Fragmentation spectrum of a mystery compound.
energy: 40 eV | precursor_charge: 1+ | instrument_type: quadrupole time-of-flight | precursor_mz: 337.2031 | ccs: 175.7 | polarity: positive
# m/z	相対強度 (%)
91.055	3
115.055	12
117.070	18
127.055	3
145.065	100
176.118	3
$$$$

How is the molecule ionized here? [M+H]+
Chemical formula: C20H24N4O
In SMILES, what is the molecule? Cc1ccc(N2CCCC(NCC3=Cc4ccccc4OC3)C2)nn1
